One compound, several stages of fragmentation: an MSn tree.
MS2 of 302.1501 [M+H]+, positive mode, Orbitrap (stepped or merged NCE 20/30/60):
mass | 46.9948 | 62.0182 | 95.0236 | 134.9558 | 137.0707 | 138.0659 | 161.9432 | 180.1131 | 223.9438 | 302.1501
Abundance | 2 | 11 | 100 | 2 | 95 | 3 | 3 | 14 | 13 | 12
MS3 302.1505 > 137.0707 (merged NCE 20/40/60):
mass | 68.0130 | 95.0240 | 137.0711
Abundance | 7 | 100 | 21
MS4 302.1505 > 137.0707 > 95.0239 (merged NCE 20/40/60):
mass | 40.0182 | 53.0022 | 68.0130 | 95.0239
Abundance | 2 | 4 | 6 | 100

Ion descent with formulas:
C16H20N3O3+ -(C9H11NO2)-> C7H9N2O+ -(C3H6)-> C4H3N2O+
Question: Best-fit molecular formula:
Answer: C16H19N3O3
Question: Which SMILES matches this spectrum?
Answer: CC(C)n1cc(C(=O)N2CCOc3cc(O)ccc3C2)cn1
